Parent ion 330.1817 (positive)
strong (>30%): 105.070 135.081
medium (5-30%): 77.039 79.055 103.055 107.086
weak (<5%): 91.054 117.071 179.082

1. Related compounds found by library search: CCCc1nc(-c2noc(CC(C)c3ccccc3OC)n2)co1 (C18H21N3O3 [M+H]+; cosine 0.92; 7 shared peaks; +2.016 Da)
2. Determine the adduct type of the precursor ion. [M+H]+
3. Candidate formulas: C18H23N3O3 (+1.5 ppm), C17H28ClNO3 (-4.1 ppm), C13H23F4N3O2 (+5.4 ppm), C12H25F2N3O5 (-5.5 ppm), C16H20FN7 (-6.1 ppm); 35 CHNOPSFCl formulas within 10 ppm
4. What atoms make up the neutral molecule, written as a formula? C18H23N3O3
5. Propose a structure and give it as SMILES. COc1cc(C)ccc1CNC(=O)c1c(C)nc(C(C)C)[nH]c1=O
6. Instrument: Bruker timsTOF Pro 2
7. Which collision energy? 40 eV
8. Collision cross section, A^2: 185.9
